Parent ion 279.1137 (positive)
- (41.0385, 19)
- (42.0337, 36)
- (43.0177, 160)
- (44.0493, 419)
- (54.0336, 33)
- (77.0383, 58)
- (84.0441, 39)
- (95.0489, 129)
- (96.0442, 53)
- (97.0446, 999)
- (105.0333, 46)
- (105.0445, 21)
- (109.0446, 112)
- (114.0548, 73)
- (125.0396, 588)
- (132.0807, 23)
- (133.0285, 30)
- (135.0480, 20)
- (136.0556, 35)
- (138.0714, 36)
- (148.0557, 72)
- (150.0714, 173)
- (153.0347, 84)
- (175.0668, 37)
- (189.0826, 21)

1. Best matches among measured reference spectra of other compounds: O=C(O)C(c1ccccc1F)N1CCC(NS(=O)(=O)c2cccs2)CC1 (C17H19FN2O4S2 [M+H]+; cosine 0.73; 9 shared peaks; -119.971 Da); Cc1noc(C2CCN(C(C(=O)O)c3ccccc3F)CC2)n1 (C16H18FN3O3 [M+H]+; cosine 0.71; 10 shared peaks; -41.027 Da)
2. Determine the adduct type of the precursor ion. [M+H]+
3. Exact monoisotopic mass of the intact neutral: 278.1067
4. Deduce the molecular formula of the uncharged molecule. C14H15FN2O3
5. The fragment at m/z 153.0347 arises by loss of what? C6H10N2O
6. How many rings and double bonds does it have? 8
7. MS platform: Orbitrap ID-X
8. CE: NCE 60
